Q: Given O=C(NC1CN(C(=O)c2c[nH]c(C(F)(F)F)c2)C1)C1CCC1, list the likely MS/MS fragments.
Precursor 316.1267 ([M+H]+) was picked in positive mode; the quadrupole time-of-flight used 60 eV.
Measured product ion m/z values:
114.015 16 C5H2F2N+
136.037 2 C5H5F3N+
142.011 100
162.017 31 C6H3F3NO+
